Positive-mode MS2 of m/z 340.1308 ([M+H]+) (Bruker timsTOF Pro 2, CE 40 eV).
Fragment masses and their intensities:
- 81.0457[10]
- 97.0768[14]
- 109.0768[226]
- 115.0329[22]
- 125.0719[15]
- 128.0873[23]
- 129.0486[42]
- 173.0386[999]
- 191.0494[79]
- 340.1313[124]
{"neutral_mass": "339.1228", "precursor_ion": "C13H21F3N3O2S+", "fragments": "173.0386 C6H9N2O2S+, 129.0486 C5H9N2S+", "formula": "C13H20F3N3O2S", "rdbe": "4", "groups": "sulfonamide, pyrrolidine, imidazole, trifluoromethyl", "smiles": "CCn1cc(S(=O)(=O)N2CCC(C(F)(F)F)C2(C)C)nc1C"}
